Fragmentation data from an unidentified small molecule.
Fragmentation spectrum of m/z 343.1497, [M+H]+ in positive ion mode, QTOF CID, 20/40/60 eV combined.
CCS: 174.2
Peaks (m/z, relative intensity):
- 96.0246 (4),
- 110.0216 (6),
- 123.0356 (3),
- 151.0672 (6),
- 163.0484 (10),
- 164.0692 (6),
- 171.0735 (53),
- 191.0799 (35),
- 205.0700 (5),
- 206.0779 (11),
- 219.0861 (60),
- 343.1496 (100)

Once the [M+H]+ adduct is accounted for, M = 343.1497 - 1.0073 = 342.1424 Da.
Elemental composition C14H17F3N6O (+2.4 ppm, RDBE 8), picked from 62 formulas within 10 ppm.
Fragment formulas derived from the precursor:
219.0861 C8H10F3N4+, loss of C6H8N2O
205.0700 C7H8F3N4+, loss of C7H10N2O
163.0484 C6H6F3N2+, loss of C8H12N4O
Matched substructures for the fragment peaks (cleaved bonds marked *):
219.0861 *CN1CCn2c(nnc2CC(F)(F)F)C1
205.0700 *N1CCn2c(nnc2CC(F)(F)F)C1
Solution: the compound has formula C14H17F3N6O and SMILES FC(F)(F)Cc1nnc2n1CCN(Cc1noc(C3CCC3)n1)C2.
